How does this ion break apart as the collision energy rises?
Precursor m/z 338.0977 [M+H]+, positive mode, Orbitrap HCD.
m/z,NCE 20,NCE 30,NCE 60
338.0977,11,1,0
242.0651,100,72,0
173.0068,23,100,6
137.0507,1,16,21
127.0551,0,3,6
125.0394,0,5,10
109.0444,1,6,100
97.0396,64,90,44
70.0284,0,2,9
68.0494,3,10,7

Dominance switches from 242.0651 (C11H13FNO2S+) to 109.0444 (C7H6F+) across the collision energy range.
1. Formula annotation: C15H16FN3O3S
2. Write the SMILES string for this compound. c1nccc(OC2CCN(S(=O)(=O)c3ccc(F)cc3C)C2)n1
